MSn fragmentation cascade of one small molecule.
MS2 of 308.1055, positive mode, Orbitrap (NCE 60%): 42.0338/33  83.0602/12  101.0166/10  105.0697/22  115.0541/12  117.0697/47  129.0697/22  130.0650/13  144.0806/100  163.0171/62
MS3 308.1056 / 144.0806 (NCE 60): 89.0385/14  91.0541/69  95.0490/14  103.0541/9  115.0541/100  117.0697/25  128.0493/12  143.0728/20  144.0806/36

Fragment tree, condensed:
C14H18N3O3S+, minus C4H8N2O3S gives C10H10N+
Q: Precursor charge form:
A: [M+H]+
Q: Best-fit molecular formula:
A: C14H17N3O3S
Q: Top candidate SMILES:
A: Cn1cnc(S(=O)(=O)NCC2Cc3ccccc3CO2)c1
